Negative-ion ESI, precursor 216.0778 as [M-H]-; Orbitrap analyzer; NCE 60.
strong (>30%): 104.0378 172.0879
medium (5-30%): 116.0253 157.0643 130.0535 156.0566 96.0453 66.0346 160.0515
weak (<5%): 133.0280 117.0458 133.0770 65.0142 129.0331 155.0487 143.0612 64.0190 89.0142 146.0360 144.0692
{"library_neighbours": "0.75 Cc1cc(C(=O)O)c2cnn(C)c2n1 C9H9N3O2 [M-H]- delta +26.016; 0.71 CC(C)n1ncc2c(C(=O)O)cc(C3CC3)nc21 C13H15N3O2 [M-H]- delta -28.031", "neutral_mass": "217.0851", "formula": "C11H11N3O2", "neutral_losses": "CO2 (carbon dioxide) to 172.0879", "rdbe": "8", "groups": "carboxylic acid, pyridine, pyrazole", "name": "6-cyclopropyl-1-methyl-1H-pyrazolo[3,4-b]pyridine-4-carboxylic acid", "smiles": "Cn1ncc2c(C(=O)O)cc(C3CC3)nc21"}
